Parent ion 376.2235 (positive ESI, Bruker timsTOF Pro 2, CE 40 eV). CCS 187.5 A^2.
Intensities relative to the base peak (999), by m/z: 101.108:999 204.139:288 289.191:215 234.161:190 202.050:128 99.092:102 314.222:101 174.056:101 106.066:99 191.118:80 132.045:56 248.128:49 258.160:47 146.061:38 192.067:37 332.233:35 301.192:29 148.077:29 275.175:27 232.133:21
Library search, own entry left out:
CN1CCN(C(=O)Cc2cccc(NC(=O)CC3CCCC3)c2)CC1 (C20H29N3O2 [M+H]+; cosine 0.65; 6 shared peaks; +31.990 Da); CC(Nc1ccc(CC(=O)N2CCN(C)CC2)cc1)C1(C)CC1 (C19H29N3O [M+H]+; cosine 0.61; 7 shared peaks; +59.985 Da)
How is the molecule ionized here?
[M+H]+
Assigned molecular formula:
C20H29N3O4
Q: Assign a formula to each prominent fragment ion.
289.191 C17H25N2O2+, 204.139 C13H18NO+, 101.108 C5H13N2+
What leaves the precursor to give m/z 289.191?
C3H5NO2
What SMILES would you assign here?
CN1CCN(C(=O)Cc2cccc(NC(=O)C(C(=O)O)C(C)(C)C)c2)CC1
